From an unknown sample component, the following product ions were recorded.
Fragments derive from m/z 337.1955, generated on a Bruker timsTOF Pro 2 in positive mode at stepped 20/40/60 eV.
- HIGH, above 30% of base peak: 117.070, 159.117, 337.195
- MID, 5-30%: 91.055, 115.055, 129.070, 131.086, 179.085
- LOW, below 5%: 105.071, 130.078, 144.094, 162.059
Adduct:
[M+H]+
Exact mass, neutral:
336.1871
Assign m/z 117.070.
C9H9+
For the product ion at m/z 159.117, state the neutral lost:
C6H14N2O2S
Are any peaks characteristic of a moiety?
91.055 = benzyl/tropylium
So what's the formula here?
C18H28N2O2S
What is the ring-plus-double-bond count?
6
Compound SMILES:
CC1(C)C(NCC2CCN(S(C)(=O)=O)C2)CC1c1ccccc1
